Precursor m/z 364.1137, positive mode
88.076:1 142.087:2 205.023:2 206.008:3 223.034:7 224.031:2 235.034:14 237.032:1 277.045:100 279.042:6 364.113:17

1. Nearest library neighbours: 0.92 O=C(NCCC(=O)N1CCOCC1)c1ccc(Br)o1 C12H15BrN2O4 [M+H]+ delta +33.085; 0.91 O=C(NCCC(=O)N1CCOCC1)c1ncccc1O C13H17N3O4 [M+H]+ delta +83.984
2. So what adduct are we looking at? [M+H]+
3. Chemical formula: C17H18FN3O3S
4. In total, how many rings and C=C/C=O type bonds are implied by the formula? 10
5. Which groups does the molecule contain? amide, benzene ring, morpholine, thiazole, aryl fluoride
6. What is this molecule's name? 2-(2-fluorophenyl)-N-[3-(morpholin-4-yl)-3-oxopropyl]-1,3-thiazole-4-carboxamide
7. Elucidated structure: O=C(NCCC(=O)N1CCOCC1)c1csc(-c2ccccc2F)n1
8. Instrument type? Bruker timsTOF Pro 2
9. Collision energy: 20 eV
10. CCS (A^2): 188.7
